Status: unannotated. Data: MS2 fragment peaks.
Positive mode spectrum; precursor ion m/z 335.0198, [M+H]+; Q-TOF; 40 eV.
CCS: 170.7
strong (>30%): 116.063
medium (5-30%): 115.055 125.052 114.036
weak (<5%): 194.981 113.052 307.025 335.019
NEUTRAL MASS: 334.0117
FORMULA: C15H12BrFN2O
SMILES: N(C(=O)C1(c2cccc(Br)c2)CC1)c1ccncc1F
